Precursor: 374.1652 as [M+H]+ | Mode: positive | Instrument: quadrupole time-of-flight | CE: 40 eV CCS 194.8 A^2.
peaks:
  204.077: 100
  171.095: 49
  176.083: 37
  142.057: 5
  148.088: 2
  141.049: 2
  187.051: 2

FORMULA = C18H23N5O2S
FRAGMENTS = 204.077 C10H10N3O2+; 176.083 C9H10N3O+; 171.095 C8H15N2S+
SMILES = c1(C)nc2cc(=O)[nH]n2c(C)c1CC(=O)N(C)c1nc(C(C)CC)cs1
